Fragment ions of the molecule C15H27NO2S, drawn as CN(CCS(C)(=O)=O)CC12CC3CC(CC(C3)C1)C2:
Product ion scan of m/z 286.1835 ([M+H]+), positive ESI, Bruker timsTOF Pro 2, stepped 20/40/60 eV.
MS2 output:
{67.055, 27}
{77.039, 83}
{79.055, 99} = C6H7+
{81.070, 120} = C6H9+
{91.055, 85}
{93.070, 216} = C7H9+
{95.086, 27} = C7H11+
{105.070, 21}
{107.086, 144} = C8H11+
{121.102, 65} = C9H13+
{149.133, 518} = C11H17+
{192.176, 26} = C13H22N+
{286.184, 999} = C15H28NO2S+
Ion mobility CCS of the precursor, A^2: 165.5
